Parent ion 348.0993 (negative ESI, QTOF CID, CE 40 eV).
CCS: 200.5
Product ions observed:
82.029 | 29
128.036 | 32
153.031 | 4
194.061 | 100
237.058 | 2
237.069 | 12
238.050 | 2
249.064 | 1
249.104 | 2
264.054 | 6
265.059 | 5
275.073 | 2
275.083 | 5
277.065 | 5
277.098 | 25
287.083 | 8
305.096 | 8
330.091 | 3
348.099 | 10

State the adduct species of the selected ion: [M-H]-
Which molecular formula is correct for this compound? C19H15N3O4
Output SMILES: c1ccccc1-c1nc2ccc(C(=O)NC3CCC(=O)NC3=O)cc2o1
